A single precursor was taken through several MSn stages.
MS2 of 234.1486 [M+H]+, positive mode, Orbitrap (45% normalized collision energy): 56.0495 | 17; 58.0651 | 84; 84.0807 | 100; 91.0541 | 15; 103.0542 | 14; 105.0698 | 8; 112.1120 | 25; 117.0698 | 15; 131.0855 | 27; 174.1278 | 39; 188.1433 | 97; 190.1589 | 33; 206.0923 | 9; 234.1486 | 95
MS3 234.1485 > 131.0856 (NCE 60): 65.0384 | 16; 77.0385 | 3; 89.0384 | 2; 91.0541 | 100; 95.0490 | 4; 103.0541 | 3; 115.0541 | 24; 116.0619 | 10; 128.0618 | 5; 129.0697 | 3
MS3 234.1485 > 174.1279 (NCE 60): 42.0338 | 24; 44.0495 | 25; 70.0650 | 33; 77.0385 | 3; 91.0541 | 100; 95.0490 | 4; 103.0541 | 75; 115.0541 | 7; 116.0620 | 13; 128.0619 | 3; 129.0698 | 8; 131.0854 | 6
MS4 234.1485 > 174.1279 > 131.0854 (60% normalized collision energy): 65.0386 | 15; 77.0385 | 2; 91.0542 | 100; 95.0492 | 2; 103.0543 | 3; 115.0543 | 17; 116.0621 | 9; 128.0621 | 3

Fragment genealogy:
C14H20NO2+ -(C4H9NO2)-> C10H11+
C14H20NO2+ -(C2H4O2)-> C12H16N+ -(C2H5N)-> C10H11+
formula: C14H19NO2
smiles: c1ccc(C2(C(=O)O)CCN(CC)CC2)cc1
